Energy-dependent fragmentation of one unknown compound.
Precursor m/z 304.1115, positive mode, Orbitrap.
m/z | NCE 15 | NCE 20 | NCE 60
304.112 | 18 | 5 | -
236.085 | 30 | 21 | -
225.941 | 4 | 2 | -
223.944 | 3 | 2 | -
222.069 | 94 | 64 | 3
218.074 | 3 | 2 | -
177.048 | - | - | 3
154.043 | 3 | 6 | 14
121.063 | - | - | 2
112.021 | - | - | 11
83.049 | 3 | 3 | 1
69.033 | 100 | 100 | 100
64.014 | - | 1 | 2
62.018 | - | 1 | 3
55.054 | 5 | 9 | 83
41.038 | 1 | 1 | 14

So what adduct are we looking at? [M+H]+. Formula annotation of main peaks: 236.085 C11H14N3OS+; 222.069 C10H12N3OS+; 154.043 C6H8N3S+; 112.021 C5H6NS+; 69.033 C4H5O+; 55.054 C4H7+; 41.038 C3H5+. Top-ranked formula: C15H17N3O2S. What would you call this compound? N-[5-(5-CYCLOPROPYL-1,3,4-OXADIAZOL-2-YL)-2-METHYLTHIOPHEN-3-YL]CYCLOBUTANECARBOXAMIDE. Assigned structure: Cc1sc(-c2nnc(C3CC3)o2)cc1NC(=O)C1CCC1.
